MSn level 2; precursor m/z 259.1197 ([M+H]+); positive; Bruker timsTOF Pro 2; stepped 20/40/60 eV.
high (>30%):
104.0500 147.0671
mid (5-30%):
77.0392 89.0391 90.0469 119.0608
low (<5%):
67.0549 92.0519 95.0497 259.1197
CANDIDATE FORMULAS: C13H14N4O2 (+2.9 ppm), C10H18ClF3N2 (+5.3 ppm), C10H20F2O3S (+8.9 ppm); 16 CHNOPSFCl formulas within 10 ppm
FORMULA: C13H14N4O2
FRAGMENTS: 147.0671 C7H7N4+; 77.0392 C6H5+
DIAGNOSTIC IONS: 77.0392 = phenyl
SMILES: c1cccc(-c2nnn(C3(C(=O)O)CCCC3)n2)c1
NAME: 1-(5-phenyl-2H-1,2,3,4-tetrazol-2-yl)cyclopentane-1-carboxylic acid
